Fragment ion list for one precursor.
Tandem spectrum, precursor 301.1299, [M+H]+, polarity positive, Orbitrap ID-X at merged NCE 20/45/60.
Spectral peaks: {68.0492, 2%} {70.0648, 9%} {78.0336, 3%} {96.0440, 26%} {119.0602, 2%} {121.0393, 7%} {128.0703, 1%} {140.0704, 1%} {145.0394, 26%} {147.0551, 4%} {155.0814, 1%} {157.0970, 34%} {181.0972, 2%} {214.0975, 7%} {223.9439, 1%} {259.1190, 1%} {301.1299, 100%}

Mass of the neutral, [M+H]+ basis: 301.1299 - 1.0073 = 300.1226 Da
Accurate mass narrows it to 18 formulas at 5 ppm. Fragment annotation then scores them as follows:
C15H16N4O3 +1.3 ppm, 99%
C12H17FN4O4 -2.5 ppm, 73%
C9H17N8O2P +4.7 ppm, 99%
Parsimony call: C15H16N4O3 (+1.3 ppm, RDBE 10) beats C9H17N8O2P, which covers the fragments equally but needs more heteroatom kinds.
Peak-by-peak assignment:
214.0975 C12H12N3O+, loss of C3H5NO2
157.0970 C7H13N2O2+, loss of C8H4N2O
145.0394 C8H5N2O+, loss of C7H12N2O2
96.0440 C5H6NO+, loss of C10H11N3O2
70.0648 C4H8N+, loss of C11H9N3O3; pyrrolinium (proline/pyrrolidine immonium)
Which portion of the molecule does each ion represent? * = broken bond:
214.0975 *C1CCN(c2cc(=O)n3ccccc3n2)C1
157.0970 *N1CCC(N2CCOC2=O)C1
145.0394 *c1cc(=O)n2ccccc2n1
70.0648 *C1CCN(*)C1
Assigned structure O=C1OCCN1C1CCN(c2cc(=O)n3ccccc3n2)C1; molecular formula C15H16N4O3.
